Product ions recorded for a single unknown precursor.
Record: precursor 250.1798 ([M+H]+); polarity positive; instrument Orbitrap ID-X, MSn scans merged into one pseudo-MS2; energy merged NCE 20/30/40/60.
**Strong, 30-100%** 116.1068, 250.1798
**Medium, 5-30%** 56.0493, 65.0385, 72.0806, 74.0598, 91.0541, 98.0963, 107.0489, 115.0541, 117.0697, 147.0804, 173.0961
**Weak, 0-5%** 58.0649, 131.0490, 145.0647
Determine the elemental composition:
C15H23NO2
Predicted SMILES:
C=CCc1ccccc1OCC(O)CNC(C)C
Which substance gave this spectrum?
Alprenolol
